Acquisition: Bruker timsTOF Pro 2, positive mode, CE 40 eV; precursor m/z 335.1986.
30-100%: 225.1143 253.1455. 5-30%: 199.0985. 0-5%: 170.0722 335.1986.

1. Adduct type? [M+H]+
2. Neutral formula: C19H22N6
3. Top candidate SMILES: Cc1cnn(C2CCCN(c3cc(C)nc(-c4ccncc4)n3)C2)c1
